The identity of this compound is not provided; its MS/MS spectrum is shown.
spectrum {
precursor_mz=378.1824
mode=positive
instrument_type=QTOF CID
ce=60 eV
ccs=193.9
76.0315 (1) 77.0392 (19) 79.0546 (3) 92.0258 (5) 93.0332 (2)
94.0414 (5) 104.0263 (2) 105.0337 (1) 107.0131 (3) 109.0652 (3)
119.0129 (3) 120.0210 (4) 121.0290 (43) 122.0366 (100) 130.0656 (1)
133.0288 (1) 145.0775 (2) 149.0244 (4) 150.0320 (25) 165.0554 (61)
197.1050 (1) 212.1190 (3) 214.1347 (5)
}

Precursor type [M+H]+; M(neutral) = 378.1824 - 1.0073 = 377.1751 Da.
There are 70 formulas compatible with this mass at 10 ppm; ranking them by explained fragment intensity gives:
C19H24FN3O4 +0.1 ppm, 100%
C20H28NO4P -1.2 ppm, 100%
C15H23N9OS +1.3 ppm, 100%
C22H23N3O3 +3.1 ppm, 100%
Tied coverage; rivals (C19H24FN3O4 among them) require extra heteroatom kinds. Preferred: C22H23N3O3, +3.1 ppm, RDBE 13.
Annotated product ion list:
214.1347 C13H16N3+, loss of C9H8O3
212.1190 C13H14N3+, loss of C9H10O3
165.0554 C9H9O3+, loss of C13H15N3
150.0320 C11H4N+, loss of C11H20N2O3
149.0244 C8H5O3+, loss of C14H19N3
121.0290 C7H5O2+, loss of C15H19N3O
119.0129 C7H3O2+, loss of C15H21N3O
79.0546 C6H7+, loss of C16H17N3O3
77.0392 C6H5+, loss of C16H19N3O3; phenyl
Which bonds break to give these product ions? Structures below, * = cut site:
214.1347 *Nc1c(C)c(C2CC2)nn1-c1ccccc1
212.1190 *Nc1c(C)c(C2CC2)nn1-c1ccccc1
165.0554 *C(=O)c1cccc(OC)c1OC
79.0546 *c1ccccc1
Spectrum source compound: COc1cccc(C(=O)Nc2c(C)c(C3CC3)nn2-c2ccccc2)c1OC, C22H23N3O3.
